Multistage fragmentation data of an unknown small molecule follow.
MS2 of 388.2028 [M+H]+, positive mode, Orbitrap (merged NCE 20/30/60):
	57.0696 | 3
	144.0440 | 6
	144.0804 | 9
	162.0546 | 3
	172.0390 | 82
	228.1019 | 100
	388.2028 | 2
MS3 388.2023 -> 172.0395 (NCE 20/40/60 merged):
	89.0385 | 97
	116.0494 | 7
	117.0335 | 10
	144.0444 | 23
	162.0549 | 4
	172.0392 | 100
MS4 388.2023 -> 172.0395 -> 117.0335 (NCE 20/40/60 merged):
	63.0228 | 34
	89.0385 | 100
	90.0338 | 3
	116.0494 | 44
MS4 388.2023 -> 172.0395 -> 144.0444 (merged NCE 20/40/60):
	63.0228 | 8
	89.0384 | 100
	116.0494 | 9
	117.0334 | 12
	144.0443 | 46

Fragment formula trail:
C24H26N3O2+ -(C14H20N2)-> C10H6NO2+ -(C2HNO)-> C8H5O+
C24H26N3O2+ -(C14H20N2)-> C10H6NO2+ -(CO)-> C9H6NO+
Formula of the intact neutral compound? C24H25N3O2
Proposed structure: CC(C)Cn1cc(C(=O)NCCc2c[nH]c3ccccc23)c2ccccc2c1=O
